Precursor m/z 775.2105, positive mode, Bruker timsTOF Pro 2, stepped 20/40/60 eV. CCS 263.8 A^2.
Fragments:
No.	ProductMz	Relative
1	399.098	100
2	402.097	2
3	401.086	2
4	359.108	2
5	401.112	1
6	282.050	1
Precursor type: [2M+Na]+. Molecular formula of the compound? C18H20N2O5S.
